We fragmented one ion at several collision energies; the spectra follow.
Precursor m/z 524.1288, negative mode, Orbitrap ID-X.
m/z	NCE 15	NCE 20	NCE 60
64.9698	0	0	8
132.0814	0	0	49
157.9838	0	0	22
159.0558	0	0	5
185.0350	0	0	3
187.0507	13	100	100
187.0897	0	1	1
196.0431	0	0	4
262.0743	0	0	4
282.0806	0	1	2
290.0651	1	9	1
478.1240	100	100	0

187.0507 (C10H7N2O2-) becomes the base peak at high energy, while 478.1240 (C25H21FN3O4S-) holds that role at low energy.
adduct: [M+HCOO]-
fragments: 478.1240 C25H21FN3O4S-, 187.0507 C10H7N2O2-, 132.0814 C9H10N-
formula: C25H22FN3O4S
smiles: c12ccc(NC(=O)c3cc(S(=O)(=O)N4c5ccccc5CC4C)ccc3F)cc1CCC(=O)N2
